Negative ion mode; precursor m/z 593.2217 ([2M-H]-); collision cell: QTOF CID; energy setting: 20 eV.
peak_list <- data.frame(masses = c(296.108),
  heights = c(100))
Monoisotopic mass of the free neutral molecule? 297.1147. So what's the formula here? C13H19N3O3S. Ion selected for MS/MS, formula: C26H37N6O6S2-.
